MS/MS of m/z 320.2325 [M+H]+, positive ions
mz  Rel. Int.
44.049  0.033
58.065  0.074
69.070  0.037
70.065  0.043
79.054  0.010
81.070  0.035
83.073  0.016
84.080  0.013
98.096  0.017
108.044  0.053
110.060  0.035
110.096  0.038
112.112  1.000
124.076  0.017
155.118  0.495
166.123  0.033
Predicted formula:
C18H29N3O2
Give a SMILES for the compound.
CCCCOc1ccc(NC(=O)NCC2CCN(C)CC2)cc1
Instrument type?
Orbitrap ID-X
Energy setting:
60% (normalized)
